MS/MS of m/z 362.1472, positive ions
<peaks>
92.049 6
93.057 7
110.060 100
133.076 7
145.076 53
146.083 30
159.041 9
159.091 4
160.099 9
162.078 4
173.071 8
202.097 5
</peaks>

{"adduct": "[M+H]+", "candidate_formulas": "C19H18F3N3O (-0.8 ppm), C11H22F3N5O3S (+1.0 ppm), C9H25ClN7O4P (+1.4 ppm), C21H22ClF2N (-2.7 ppm), C14H21F2N5O2S (+4.2 ppm); 37 CHNOPSFCl formulas within 5 ppm", "formula": "C19H18F3N3O", "name": "N,2,7-trimethyl-N-[3-(trifluoromethyl)benzyl]imidazo[1,2-a]pyridine-3-carboxamide", "smiles": "Cc1ccn2c(C(=O)N(C)Cc3cccc(C(F)(F)F)c3)c(C)nc2c1", "instrument": "Orbitrap ID-X", "collision_energy": "60% (normalized)"}
